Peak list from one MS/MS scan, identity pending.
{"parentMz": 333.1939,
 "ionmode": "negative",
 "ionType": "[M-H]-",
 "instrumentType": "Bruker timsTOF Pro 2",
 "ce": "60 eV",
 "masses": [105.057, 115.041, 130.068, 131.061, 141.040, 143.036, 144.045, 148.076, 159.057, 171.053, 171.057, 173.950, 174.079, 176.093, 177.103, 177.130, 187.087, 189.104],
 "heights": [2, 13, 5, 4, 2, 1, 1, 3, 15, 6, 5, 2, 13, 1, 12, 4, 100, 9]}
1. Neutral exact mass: 334.2005
2. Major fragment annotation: 189.104 C11H13N2O-; 187.087 C11H11N2O-; 177.103 C10H13N2O-; 174.079 C10H10N2O-; 159.057 C9H7N2O-
3. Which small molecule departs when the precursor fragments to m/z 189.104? C6H12N2O2
4. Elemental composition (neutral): C17H26N4O3
5. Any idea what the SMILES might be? Cc1ccc(C(=O)N(C)C)cc1NCC(=O)NC(=O)NC(C)(C)C
6. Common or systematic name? 3-({2-[(tert-butylcarbamoyl)amino]-2-oxoethyl}amino)-N,N,4-trimethylbenzamide
